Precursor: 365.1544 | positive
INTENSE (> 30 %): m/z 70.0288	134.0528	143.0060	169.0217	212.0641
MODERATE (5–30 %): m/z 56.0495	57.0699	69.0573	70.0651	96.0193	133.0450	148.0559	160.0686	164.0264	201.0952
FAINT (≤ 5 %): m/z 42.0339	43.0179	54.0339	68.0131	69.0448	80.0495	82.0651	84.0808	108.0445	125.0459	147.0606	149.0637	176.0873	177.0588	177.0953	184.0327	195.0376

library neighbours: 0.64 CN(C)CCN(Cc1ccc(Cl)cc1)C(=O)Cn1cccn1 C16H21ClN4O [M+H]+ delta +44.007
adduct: [M+H]+
formula: C18H22ClFN4O
smiles: CC(C)(C)n1cc(C(=O)N2CCCC2Cc2c(F)cccc2Cl)nn1
instrument: Orbitrap ID-X
collision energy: NCE 60%
